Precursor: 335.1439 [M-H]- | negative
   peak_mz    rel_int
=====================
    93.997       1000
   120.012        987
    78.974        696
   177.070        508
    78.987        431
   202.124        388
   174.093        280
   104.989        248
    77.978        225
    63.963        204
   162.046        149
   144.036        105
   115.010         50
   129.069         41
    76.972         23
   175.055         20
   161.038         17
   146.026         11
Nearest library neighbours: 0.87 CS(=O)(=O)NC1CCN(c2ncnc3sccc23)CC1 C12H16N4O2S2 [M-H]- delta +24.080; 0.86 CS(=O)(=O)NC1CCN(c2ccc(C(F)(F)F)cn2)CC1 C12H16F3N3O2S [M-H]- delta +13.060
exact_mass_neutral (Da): 336.1508
Identify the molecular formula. C17H24N2O3S
Parent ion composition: C17H23N2O3S-
Major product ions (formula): 202.124 C13H16NO-; 177.070 C6H13N2O2S-; 174.093 C11H12NO-; 120.012 C3H6NO2S-; 104.989 C2H3NO2S-; 93.997 CH4NO2S-; 78.987 CH3O2S-; 78.974 HNO2S-
Neutral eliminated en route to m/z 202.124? C4H7NO2S
Report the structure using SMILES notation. C1CC(NS(C)(=O)=O)CCN1C(=O)C1CCc2ccccc2C1
Identify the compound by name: N-[1-(1,2,3,4-tetrahydronaphthalene-2-carbonyl)piperidin-4-yl]methanesulfonamide
Instrument: Bruker timsTOF Pro 2
Collision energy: 60 eV
CCS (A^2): 189.7
